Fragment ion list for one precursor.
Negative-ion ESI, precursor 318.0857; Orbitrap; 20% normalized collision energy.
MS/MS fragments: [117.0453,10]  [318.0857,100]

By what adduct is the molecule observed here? [M-H]-. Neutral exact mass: 319.0932. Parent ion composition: C16H11F3N3O-. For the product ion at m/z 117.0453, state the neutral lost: C9H6F3NO. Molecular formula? C16H12F3N3O. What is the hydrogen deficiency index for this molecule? 11. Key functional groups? amide; benzene ring; pyridine; trifluoromethyl. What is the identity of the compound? N-{[3-(TRIFLUOROMETHYL)PHENYL]METHYL}-1H-PYRROLO[2,3-B]PYRIDINE-3-CARBOXAMIDE. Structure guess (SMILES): FC(F)(F)c1cccc(CNC(=O)c2c[nH]c3ncccc23)c1.
